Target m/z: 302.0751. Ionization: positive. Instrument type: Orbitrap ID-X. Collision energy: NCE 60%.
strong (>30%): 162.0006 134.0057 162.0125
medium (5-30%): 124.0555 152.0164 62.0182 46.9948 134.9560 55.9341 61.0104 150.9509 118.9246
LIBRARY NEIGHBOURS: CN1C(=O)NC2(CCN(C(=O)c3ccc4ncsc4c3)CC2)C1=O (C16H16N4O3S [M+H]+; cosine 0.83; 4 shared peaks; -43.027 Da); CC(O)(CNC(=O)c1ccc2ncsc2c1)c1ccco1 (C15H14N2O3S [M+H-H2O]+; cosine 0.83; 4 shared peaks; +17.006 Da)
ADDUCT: [M+H]+
NEUTRAL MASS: 301.0685
FORMULA: C15H12FN3OS
FRAGMENTS: 162.0006 C8H4NOS+; 134.0057 C7H4NS+; 124.0555 C7H7FN+
SMILES: CC(NC(=O)c1ccc2ncsc2c1)c1ncccc1F
